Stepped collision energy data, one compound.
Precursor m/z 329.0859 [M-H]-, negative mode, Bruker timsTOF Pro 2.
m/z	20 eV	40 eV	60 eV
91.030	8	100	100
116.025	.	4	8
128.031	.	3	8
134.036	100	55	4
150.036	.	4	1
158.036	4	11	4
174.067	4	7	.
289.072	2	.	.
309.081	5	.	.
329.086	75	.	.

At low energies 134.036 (C6H4N3O-) dominates the spectrum; 91.030 (C5H3N2-) does so at high energies.
Question: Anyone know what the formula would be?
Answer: C16H12F2N4O2
Question: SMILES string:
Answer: N#Cc1c[nH]c(C(=O)NC2CC(=O)N(c3c(F)cccc3F)C2)c1
